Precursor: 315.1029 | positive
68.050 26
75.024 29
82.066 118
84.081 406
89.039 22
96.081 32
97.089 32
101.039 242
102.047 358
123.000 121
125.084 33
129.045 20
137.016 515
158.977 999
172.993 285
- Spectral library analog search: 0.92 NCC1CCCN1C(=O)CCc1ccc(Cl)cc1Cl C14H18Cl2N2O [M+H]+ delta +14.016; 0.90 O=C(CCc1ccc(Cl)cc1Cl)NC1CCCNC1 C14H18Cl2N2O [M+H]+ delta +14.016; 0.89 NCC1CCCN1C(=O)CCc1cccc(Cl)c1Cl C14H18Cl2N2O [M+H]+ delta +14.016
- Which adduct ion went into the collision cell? [M+H]+
- Best-fit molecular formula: C15H20Cl2N2O
- Determine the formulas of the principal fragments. 172.993 C8H7Cl2+, 158.977 C7H5Cl2+, 137.016 C8H6Cl+, 123.000 C7H4Cl+, 102.047 C8H6+, 101.039 C8H5+, 84.081 C5H10N+, 82.066 C5H8N+
- Annotated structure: CNCC1CCCN1C(=O)CCc1cccc(Cl)c1Cl
- Compound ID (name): 3-(2,3-dichlorophenyl)-1-{2-[(methylamino)methyl]pyrrolidin-1-yl}propan-1-one
- Instrument: Bruker timsTOF Pro 2
- Collision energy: 60 eV
- Collision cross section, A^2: 163.3
